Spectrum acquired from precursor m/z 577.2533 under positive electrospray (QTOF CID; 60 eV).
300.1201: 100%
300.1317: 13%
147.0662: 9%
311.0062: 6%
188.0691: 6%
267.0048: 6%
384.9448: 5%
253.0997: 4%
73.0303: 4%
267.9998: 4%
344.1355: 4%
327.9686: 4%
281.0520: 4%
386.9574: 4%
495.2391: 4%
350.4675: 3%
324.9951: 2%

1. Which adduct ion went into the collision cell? [2M+Na]+
2. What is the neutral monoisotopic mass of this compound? 277.1314
3. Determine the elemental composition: C15H19NO4
4. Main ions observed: 300.1201 C15H19NNaO4+, 188.0691 C9H11NNaO2+
5. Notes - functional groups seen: ester, amide, methoxy, benzene ring
6. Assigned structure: COC(=O)c1cccc(C(=O)NC(C)C2CCCO2)c1
